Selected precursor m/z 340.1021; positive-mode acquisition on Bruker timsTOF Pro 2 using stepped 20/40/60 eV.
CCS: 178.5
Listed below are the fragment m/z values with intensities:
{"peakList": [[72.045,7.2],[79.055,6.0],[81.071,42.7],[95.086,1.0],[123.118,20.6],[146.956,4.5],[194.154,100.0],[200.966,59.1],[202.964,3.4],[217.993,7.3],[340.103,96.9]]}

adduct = [M+H]+
formula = C15H22BrN3O
fragments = 200.966 C6H6BrN2O+, 194.154 C12H20NO+, 81.071 C6H9+
groups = amide; pyrazole; aryl bromide
smiles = CC(NC(=O)CCn1cc(Br)cn1)C1CC2CCC1C2
